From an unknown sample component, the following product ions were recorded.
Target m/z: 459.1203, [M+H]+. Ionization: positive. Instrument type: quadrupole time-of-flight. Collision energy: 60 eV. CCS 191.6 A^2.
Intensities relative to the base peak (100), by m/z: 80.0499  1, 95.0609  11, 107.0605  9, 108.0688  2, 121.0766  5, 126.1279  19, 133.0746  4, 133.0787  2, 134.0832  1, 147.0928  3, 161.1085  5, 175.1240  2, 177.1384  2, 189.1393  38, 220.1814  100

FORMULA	C22H24BrFN4O
SMILES	CN(CCC1CCN(c2ccncc2)CC1)C(=O)c1cc2c(F)cc(Br)cc2[nH]1
